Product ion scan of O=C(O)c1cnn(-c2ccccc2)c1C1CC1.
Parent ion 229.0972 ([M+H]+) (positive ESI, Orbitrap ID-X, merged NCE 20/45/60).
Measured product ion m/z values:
77.0383(0.08) <C6H5+>; 82.0650(0.04); 91.0540(0.05); 95.0490(0.13); 104.0494(0.05); 117.0572(0.05); 130.0651(0.05); 143.0729(0.08); 144.0808(0.07); 169.0761(0.05) <C11H9N2+>; 185.1074(0.06) <C12H13N2+>; 229.0971(1.00) <C13H13N2O2+>
